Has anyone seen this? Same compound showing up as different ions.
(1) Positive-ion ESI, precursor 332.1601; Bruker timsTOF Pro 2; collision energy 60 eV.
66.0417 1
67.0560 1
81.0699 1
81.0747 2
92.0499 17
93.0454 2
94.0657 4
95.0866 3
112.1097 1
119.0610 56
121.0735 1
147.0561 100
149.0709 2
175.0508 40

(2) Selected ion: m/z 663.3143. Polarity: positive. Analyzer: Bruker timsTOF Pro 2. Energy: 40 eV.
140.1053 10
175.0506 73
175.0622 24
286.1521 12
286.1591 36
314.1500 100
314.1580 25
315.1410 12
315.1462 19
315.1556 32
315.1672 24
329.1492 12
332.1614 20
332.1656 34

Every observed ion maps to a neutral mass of 331.1528 from 332.1601 as [M+H]+; 331.1535 from 663.3143 as [2M+H]+.
Formula: C17H21N3O4
Fragments: from the [M+H]+ precursor, 175.0508 C9H7N2O2+; 147.0561 C8H7N2O+; 119.0610 C7H7N2+; 95.0866 C7H11+; 94.0657 C6H8N+
Smiles: Cn1c(=O)[nH]c2ccc(C(=O)NCC3(C(=O)O)CCCCC3)cc21
